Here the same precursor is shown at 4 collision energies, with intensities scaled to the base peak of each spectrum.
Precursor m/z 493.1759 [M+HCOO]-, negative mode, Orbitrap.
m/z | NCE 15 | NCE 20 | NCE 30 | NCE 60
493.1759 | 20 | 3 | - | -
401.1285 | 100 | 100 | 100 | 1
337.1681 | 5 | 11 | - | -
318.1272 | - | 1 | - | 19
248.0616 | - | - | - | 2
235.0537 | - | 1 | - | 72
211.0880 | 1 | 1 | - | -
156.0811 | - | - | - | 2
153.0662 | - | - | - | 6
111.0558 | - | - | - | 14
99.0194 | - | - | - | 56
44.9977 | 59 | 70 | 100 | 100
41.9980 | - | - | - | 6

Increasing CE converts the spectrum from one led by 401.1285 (C19H21N4O4S-) to one led by 44.9977 (CHO2-).
Question: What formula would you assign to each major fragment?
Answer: 401.1285 C19H21N4O4S-, 318.1272 C16H20N3O2S-, 235.0537 C11H11N2O2S-, 111.0558 C5H7N2O-, 99.0194 C3H3N2O2-, 44.9977 CHO2-
Question: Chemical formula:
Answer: C21H28N4O5S
Question: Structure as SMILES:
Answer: CCOC(=O)CNC(=O)NC1CCN(C2=NS(=O)(=O)C(c3ccc(C)cc3)=C2C)CC1
Question: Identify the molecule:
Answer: ETHYL N-({1-[4-METHYL-5-(4-METHYLPHENYL)-1,1-DIOXIDO-3-ISOTHIAZOLYL]-4-PIPERIDINYL}CARBAMOYL)GLYCINATE
